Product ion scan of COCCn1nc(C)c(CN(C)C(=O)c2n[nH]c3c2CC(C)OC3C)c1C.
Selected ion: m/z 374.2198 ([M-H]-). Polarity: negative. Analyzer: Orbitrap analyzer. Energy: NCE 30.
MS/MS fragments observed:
DOMINANT: [164.083; 208.109]
INTERMEDIATE: [107.061; 330.195; 374.221]
MINOR: [151.088; 208.073]
